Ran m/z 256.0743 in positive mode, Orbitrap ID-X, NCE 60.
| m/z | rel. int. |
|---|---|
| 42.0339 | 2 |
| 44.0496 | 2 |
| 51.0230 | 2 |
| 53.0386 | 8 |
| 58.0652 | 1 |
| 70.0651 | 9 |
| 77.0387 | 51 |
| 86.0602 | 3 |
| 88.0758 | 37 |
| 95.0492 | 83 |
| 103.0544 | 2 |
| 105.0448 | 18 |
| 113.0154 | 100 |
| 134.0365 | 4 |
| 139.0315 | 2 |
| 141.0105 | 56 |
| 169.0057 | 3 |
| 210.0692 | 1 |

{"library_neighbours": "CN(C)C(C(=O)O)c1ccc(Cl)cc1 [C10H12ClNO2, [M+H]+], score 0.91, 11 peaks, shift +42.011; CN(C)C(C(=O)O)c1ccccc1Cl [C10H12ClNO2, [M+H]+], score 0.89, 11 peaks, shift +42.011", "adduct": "[M+H]+", "formula": "C12H14ClNO3", "fragments": "169.0057 C8H6ClO2+, 141.0105 C7H6ClO+, 113.0154 C6H6Cl+, 88.0758 C4H10NO+, 77.0387 C6H5+, 70.0651 C4H8N+, 53.0386 C4H5+", "neutral_losses": "C4H9NO (morpholine) to 169.0057", "smiles": "O=C(O)C(c1ccc(Cl)cc1)N1CCOCC1"}
